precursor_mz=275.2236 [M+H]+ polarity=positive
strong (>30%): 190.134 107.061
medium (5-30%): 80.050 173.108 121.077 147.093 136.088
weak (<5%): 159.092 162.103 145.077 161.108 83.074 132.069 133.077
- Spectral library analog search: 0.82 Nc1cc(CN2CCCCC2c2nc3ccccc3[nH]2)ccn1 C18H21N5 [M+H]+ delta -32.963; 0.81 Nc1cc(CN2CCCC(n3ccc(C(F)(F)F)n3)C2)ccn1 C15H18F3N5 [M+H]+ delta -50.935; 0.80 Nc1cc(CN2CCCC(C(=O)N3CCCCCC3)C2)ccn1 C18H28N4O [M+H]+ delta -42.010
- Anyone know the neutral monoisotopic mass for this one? 274.2157
- Provide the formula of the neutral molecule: C16H26N4
- The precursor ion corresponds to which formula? C16H27N4+
- Exercise: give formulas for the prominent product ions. 190.134 C11H16N3+; 107.061 C6H7N2+; 80.050 C5H6N+
- Identify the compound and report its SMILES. Nc1cc(CN2CCCC(N3CCCCC3)C2)ccn1
- Compound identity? 4-({[1,3'-bipiperidin]-1'-yl}methyl)pyridin-2-amine
- Instrument: Bruker timsTOF Pro 2
- CE: 40 eV
- CCS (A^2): 161.9
